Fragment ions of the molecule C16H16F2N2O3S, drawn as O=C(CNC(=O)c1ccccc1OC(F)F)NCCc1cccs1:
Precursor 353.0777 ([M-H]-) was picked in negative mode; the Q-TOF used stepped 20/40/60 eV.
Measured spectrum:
strong (>30%): 303.0813
medium (5-30%): 93.0353 136.0411 150.0559 175.0510 193.0619 246.0593
weak (<5%): 97.0125 102.0353 118.0304 183.0596
Collision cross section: 178.4
